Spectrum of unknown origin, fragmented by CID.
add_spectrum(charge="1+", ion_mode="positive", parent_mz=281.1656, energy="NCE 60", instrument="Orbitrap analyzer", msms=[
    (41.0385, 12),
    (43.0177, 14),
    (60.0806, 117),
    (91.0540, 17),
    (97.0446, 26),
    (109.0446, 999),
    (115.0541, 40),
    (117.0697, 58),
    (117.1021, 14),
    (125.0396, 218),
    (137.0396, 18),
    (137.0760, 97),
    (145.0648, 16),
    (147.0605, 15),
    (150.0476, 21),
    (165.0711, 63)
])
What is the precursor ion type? [M+H]+. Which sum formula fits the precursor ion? C15H22FN2O2+. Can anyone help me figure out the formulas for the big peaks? 165.0711 C10H10FO+; 137.0760 C9H10F+; 125.0396 C7H6FO+; 109.0446 C7H6F+; 60.0806 C3H10N+. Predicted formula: C15H21FN2O2. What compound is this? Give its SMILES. CC(C)NC(=O)CNC1CCCOc2ccc(F)cc21.
